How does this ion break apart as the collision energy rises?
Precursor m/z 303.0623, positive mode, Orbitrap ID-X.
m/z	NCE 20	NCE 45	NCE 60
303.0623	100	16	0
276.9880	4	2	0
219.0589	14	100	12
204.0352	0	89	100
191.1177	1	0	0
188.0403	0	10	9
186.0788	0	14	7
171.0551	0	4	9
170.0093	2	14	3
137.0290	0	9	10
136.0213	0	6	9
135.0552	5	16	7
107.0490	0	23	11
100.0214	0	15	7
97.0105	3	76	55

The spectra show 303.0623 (C15H15N2OS2+) as the strongest signal at low energy, with 204.0352 (C10H8N2OS+) taking its place at high energy.
Fragmented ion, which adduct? [M+H]+
Suggest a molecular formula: C15H14N2OS2
Q: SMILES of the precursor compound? COc1ccccc1Nc1nc(Cc2ccsc2)cs1
